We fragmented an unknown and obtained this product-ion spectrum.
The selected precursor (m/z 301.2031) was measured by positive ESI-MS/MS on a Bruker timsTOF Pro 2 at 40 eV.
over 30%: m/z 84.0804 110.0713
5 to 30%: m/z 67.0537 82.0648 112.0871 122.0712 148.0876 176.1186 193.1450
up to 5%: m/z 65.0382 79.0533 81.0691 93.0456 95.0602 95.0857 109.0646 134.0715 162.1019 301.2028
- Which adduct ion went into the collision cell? [M+H]+
- Identify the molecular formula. C17H24N4O
- Suggested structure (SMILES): Cc1ccc(NC2CCN(C(=O)CC3C=CCC3)CC2)nn1
- What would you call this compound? 2-(cyclopent-2-en-1-yl)-1-{4-[(6-methylpyridazin-3-yl)amino]piperidin-1-yl}ethan-1-one
